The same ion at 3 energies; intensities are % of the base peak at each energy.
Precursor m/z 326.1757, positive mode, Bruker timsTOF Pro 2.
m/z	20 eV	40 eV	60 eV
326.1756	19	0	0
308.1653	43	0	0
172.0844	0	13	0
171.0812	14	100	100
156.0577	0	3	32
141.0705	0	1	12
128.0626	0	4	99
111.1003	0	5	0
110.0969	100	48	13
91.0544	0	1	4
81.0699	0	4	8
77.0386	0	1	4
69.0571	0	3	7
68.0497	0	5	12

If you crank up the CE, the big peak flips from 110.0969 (C7H12N+) to 171.0812 (C12H11O+).
{"adduct": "[M+H]+", "fragments": "308.1653 C20H22NO2+, 171.0812 C12H11O+, 156.0577 C11H8O+, 141.0705 C11H9+, 128.0626 C10H8+, 110.0969 C7H12N+, 68.0497 C4H6N+", "formula": "C20H23NO3", "smiles": "COc1ccc2cccc(CC(=O)N3CCC(O)(C4CC4)C3)c2c1", "name": "1-(3-cyclopropyl-3-hydroxypyrrolidin-1-yl)-2-(7-methoxynaphthalen-1-yl)ethan-1-one"}
